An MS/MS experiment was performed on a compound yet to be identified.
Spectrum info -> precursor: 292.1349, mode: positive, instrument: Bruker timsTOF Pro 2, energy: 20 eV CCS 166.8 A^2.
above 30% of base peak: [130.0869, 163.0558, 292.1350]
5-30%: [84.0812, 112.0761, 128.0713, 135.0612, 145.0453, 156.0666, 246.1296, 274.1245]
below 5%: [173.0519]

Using [M+H]+, the arithmetic 292.1349 - 1.0073 gives 291.1276 Da for M.
Taking C16H18FNO3 from the 22 candidates at 10 ppm (+1.9 ppm error, RDBE 8).
Key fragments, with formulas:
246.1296 C15H17FNO+, loss of formic acid (or H2O + CO) (CH2O2)
163.0558 C10H8FO+, loss of C6H11NO2
135.0612 C9H8F+, loss of C7H11NO3
130.0869 C6H12NO2+, loss of C10H7FO
84.0812 C5H10N+, loss of C11H9FO3
Our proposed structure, N1(C(=O)C2CC2c2cccc(F)c2)CCC(C)(C(=O)O)C1, matches the formula C16H18FNO3.
